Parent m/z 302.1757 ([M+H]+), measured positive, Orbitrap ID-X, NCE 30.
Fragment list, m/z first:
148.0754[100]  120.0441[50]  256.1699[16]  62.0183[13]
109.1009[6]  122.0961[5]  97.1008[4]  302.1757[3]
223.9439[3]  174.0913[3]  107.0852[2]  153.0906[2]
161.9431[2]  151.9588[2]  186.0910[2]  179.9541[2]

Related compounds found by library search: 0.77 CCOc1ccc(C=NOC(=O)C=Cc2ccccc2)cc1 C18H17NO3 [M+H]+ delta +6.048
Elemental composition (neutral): C18H23NO3
Precursor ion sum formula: C18H24NO3+
State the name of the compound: N-ethyl-4,7,7-trimethyl-3-oxo-N-phenyl-2-oxabicyclo[2.2.1]heptane-1-carboxamide
Translate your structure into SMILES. CCN(C(=O)C12CCC(C)(C(=O)O1)C2(C)C)c1ccccc1
